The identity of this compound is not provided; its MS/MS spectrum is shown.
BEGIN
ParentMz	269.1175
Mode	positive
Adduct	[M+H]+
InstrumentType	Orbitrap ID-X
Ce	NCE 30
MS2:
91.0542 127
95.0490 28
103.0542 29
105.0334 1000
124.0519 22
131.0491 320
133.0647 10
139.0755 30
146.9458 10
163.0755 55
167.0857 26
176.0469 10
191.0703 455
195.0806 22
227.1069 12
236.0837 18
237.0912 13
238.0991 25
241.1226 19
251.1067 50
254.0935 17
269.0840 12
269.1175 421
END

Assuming [M+H]+, what neutral mass results? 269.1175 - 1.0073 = 268.1102 Da.
13 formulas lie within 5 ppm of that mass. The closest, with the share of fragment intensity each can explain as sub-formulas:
C17H16O3 +1.0 ppm, 100%
C14H17FO4 -3.2 ppm, 91%
C11H17N4O2P +4.9 ppm, 74%
best_formula=C17H16O3 ppm_error=+1.0 rdbe=10
Key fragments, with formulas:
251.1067 C17H15O2+, loss of water (H2O)
191.0703 C11H11O3+, loss of benzene (C6H6)
163.0755 C10H11O2+, loss of C7H6O
131.0491 C9H7O+, loss of C8H10O2
105.0334 C7H5O+, loss of C10H12O2; benzoyl
91.0542 C7H7+, loss of C10H10O3; benzyl/tropylium
These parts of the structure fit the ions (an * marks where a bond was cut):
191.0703 *C(=O)C=Cc1ccc(OC)c(OC)c1
163.0755 *C=Cc1ccc(OC)c(OC)c1
131.0491 *C=CC(=O)c1ccccc1
105.0334 *C(=O)c1ccccc1
The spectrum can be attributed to 3,4-Dimethoxychalcone, C17H16O3, c1(OC)ccc(C=CC(=O)c2ccccc2)cc1OC.
No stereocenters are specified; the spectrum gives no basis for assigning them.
